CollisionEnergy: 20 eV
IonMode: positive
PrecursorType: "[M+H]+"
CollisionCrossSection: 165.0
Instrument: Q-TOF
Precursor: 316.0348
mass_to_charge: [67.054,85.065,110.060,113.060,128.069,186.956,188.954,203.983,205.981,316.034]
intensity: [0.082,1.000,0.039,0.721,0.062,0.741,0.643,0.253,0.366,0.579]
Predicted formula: C13H15BrFNO2. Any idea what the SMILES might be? O1CCC(C(=O)NCc2ccc(Br)c(F)c2)CC1.
